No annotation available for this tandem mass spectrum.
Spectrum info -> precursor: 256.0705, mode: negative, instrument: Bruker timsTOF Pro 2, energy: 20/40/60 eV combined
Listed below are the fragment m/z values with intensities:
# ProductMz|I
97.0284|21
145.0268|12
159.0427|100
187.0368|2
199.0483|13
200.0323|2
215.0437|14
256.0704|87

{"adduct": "[M-H]-", "neutral_mass": "257.0776", "precursor_ion": "C11H9F3N3O-", "fragments": "159.0427 C8H6F3-, 145.0268 C7H4F3-", "formula": "C11H10F3N3O", "groups": "aniline nitrogen, benzene ring, trifluoromethyl", "name": "3-methyl-N-{[3-(trifluoromethyl)phenyl]methyl}-1,2,4-oxadiazol-5-amine", "smiles": "Cc1noc(NCc2cccc(C(F)(F)F)c2)n1"}
